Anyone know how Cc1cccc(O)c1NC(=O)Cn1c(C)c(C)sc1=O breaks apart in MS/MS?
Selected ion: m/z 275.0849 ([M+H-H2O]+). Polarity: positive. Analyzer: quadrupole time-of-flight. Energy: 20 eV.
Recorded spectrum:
91.055:2[C7H7+] 142.033:12[C6H8NOS+] 146.061:100[C9H8NO+] 148.077:5[C9H10NO+] 178.033:2 275.085:67[C14H15N2O2S+]
Ion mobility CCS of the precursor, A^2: 159.6
